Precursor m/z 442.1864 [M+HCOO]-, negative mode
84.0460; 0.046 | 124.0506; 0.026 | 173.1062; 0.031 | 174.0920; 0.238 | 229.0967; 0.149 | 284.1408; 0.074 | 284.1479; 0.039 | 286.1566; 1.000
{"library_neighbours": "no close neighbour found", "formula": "C19H23N7O3", "fragments": "286.1566 C16H20N3O2-, 284.1408 C16H18N3O2-, 229.0967 C13H13N2O2-, 174.0920 C11H12NO-, 84.0460 C4H6NO-", "smiles": "O=C(Cn1cnnn1)N1CCN(C(=O)c2ccc(CN3CCCC3=O)cc2)CC1", "instrument": "Bruker timsTOF Pro 2", "collision_energy": "40 eV", "ccs": "203.3"}
